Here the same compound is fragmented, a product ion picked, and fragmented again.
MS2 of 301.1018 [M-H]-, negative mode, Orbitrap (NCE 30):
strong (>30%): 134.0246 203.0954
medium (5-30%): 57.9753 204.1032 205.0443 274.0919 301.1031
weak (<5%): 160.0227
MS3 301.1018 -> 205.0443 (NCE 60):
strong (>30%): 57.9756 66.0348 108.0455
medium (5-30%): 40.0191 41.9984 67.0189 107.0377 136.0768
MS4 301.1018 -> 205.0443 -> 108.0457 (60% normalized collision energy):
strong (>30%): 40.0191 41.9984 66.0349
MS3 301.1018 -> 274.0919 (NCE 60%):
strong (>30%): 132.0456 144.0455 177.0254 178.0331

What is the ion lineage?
C16H17N2O2S- -(C6H8O)-> C10H9N2OS- -(C4H3NS)-> C6H6NO-
C16H17N2O2S- -(CHN)-> C15H16NO2S-
formula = C16H18N2O2S
smiles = O=C(Nc1cccc(OCc2cscn2)c1)C1CCCC1
